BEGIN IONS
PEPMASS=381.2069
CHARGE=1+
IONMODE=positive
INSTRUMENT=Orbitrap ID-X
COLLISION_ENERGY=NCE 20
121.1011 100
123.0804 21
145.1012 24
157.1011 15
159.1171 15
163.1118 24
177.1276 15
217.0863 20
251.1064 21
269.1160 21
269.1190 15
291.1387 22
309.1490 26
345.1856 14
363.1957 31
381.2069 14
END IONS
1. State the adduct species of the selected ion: [M+H-H2O]+
2. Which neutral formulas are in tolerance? C17H28ClFN8 (-1.9 ppm), C24H30O5 (+2.2 ppm), C11H31N10O2PS (+3.0 ppm); 36 CHNOPSFCl formulas within 5 ppm
3. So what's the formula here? C24H30O5
4. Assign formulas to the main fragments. 363.1957 C24H27O3+; 309.1490 C20H21O3+; 291.1387 C20H19O2+; 251.1064 C17H15O2+; 163.1118 C11H15O+; 145.1012 C11H13+; 123.0804 C8H11O+; 121.1011 C9H13+
5. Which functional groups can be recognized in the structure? carboxylic acid; alcohol; benzene ring; alkyne
6. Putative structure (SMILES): CC#CCC(C)C(O)C=CC1C(O)CC2Oc3c(CCCC(=O)O)cccc3C21
7. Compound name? beraprost
